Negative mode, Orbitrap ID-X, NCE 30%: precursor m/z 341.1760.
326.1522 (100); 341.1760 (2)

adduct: [M-H]-
candidate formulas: C21H26O4 (+0.5 ppm), C9H27ClN10S (+1.0 ppm), C16H27ClN4O2 (+3.0 ppm); 21 CHNOPSFCl formulas within 5 ppm
formula: C21H26O4
fragments: 326.1522 C20H22O4-
smiles: COc1c(C(C)C)cc(O)c2c1CCC1C3=C(CCC21C)C(=O)OC3
name: Neotriptophenolide
